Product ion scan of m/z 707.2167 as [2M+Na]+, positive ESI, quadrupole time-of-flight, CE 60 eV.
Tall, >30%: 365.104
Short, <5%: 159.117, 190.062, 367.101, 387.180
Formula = C19H19ClN2O2
Smiles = c1(NC(=O)CCNC(=O)c2ccccc2Cl)ccc2c(c1)CCC2
